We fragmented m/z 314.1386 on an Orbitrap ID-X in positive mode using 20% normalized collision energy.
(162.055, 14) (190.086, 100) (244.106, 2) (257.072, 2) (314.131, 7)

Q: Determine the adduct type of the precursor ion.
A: [M+H]+
Q: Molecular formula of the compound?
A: C18H19NO4
Q: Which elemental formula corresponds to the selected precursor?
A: C18H20NO4+
Q: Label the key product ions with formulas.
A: 190.086 C11H12NO2+; 162.055 C9H8NO2+
Q: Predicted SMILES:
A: COc1ccccc1OCCCn1c(=O)oc2ccc(C)cc21
